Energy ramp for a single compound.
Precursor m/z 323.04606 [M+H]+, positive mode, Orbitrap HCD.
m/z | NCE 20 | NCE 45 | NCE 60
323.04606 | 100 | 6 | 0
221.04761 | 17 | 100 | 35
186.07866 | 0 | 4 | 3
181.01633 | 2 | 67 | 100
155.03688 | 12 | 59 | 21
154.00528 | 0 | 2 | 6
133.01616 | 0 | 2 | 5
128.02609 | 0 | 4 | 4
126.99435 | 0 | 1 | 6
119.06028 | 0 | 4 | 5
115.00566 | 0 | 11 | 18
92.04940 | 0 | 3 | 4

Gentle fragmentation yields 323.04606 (C14H13Cl2N4O+) as the main ion, while stronger fragmentation makes 181.01633 (C8H6ClN2O+) the main ion.
fragments: 221.04761 C11H10ClN2O+, 181.01633 C8H6ClN2O+, 155.03688 C7H8ClN2+, 115.00566 C4H4ClN2+
formula: C14H12Cl2N4O
smiles: Clc1ccc2oc(N3CC(Cn4cc(Cl)cn4)C3)nc2c1
